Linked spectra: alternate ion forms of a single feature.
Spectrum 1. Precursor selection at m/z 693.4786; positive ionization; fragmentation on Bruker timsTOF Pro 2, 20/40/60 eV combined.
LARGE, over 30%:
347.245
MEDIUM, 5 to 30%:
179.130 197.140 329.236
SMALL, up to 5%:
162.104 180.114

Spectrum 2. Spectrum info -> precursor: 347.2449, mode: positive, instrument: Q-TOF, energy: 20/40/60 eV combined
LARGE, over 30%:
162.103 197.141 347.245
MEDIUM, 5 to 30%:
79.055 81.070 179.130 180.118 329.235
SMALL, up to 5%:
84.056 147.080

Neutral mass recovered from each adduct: 346.2357 from 693.4786 as [2M+H]+; 346.2376 from 347.2449 as [M+H]+.
Assigned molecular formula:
C19H30N4O2
What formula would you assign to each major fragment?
from the [M+H]+ precursor, 329.235 C19H29N4O+; 197.141 C9H17N4O+; 179.130 C9H15N4+; 162.103 C9H12N3+; 81.070 C6H9+
Structure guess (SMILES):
C1CC(C(C(=O)NCC2CC(c3nncn3C)CC2O)C2CCC2)C1
